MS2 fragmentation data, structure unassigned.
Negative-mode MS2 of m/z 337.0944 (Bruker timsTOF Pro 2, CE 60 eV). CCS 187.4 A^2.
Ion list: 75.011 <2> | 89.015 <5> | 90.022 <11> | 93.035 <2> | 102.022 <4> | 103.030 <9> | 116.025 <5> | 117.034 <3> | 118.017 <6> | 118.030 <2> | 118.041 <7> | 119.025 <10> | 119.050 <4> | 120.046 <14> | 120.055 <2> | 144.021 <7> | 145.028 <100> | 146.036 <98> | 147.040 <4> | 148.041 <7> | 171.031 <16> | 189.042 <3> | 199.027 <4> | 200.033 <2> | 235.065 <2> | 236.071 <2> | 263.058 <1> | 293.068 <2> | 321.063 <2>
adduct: [M-H]-
formula: C17H14N4O4
smiles: CC(NC(=O)c1cc2c(=O)[nH]cnc2cn1)c1ccc2c(c1)OCO2
